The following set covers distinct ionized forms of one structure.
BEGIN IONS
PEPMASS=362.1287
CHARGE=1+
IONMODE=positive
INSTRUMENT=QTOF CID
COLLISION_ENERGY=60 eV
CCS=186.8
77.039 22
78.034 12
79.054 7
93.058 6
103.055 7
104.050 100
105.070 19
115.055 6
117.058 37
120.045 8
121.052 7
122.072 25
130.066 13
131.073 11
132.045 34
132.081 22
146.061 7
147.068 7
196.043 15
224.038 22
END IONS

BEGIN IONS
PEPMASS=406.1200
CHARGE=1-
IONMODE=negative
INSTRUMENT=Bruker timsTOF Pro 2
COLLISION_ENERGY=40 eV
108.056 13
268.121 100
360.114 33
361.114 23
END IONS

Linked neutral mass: 361.1214 from 362.1287 as [M+H]+; 361.1218 from 406.1200 as [M+HCOO]-
formula	C16H19N5O3S
fragments	from the [M+HCOO]- precursor, 360.114 C16H18N5O3S-; 268.121 C14H14N5O-; 108.056 C5H6N3-
smiles	c12nnc(CNC(=O)c3cccc(N4CCCS4(=O)=O)c3)n1CCC2
